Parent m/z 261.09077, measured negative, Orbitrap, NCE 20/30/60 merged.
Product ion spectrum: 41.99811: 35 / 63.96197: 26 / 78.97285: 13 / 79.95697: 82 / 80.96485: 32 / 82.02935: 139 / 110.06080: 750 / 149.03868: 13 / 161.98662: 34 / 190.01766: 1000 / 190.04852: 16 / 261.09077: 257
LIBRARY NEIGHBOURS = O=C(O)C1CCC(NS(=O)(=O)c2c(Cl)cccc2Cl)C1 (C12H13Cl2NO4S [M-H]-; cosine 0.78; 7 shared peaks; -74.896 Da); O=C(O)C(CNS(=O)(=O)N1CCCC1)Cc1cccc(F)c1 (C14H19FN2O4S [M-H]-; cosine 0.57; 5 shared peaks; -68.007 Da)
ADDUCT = [M-H]-
FORMULA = C10H18N2O4S
FRAGMENTS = 190.01766 C6H8NO4S-, 161.98662 C4H4NO4S-, 110.06080 C6H8NO-, 82.02935 C4H4NO-, 79.95697 O3S-
SMILES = O=C(O)C1CCC(NS(=O)(=O)N2CCCC2)C1
